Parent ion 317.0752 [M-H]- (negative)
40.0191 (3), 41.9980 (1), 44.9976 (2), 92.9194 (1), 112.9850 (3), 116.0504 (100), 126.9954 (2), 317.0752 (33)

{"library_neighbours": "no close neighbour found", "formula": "C19H14N2OS", "smiles": "O=c1[nH]c(Cc2ccccc2)nc2scc(-c3ccccc3)c12", "instrument": "Orbitrap ID-X, MSn scans merged into one pseudo-MS2", "collision_energy": "NCE 20/40/60 merged"}
